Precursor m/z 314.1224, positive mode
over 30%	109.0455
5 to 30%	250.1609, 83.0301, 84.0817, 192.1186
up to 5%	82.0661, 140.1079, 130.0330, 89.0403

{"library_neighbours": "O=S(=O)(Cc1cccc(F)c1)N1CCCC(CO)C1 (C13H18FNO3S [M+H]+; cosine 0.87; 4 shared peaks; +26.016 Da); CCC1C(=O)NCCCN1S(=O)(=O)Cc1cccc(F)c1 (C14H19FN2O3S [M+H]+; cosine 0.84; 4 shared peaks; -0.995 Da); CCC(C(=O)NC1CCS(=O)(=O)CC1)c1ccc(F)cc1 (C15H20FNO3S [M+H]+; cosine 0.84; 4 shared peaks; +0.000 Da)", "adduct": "[M+H]+", "neutral_mass": "313.1148", "candidate_formulas": "C15H20FNO3S (+1.1 ppm), C12H25Cl2N3S (+1.6 ppm), C8H17F2N7O2S (+6.0 ppm); 38 CHNOPSFCl formulas within 10 ppm", "formula": "C15H20FNO3S", "smiles": "C=CCOC1CCN(S(=O)(=O)Cc2cccc(F)c2)CC1", "instrument": "Bruker timsTOF Pro 2", "collision_energy": "20/40/60 eV combined", "ccs": "166.5"}
